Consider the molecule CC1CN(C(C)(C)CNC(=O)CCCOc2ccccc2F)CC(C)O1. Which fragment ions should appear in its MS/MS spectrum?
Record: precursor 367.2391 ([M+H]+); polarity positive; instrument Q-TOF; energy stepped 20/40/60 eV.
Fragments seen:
high (> 30 %) | 140.1076, 252.1401, 367.2397
mid (5–30 %) | 72.0809, 98.0603, 98.0967, 116.1074, 181.0666
Collision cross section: 188.4
